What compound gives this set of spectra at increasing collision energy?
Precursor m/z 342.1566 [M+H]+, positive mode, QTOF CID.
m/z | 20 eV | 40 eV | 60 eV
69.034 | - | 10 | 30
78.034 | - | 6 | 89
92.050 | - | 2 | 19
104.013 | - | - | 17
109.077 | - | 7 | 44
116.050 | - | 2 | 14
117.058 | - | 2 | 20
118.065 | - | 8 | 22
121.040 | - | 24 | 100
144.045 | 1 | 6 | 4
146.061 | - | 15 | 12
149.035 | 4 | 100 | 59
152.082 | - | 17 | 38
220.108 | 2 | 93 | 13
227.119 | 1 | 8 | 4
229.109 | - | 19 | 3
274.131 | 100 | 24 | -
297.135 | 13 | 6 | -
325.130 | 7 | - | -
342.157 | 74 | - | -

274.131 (C13H16N5O2+) rules the low-energy spectrum, and 121.040 (C6H5N2O+) rules the high-energy one.
Q: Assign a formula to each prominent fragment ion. 297.135 C16H17N4O2+, 274.131 C13H16N5O2+, 229.109 C12H13N4O+, 220.108 C11H14N3O2+, 152.082 C7H10N3O+, 149.035 C7H5N2O2+, 146.061 C9H8NO+, 121.040 C6H5N2O+
Formula: C17H19N5O3
Identify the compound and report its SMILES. NC(=O)c1ccc(C(=O)N2CCCC(c3noc(C4CC4)n3)C2)cn1
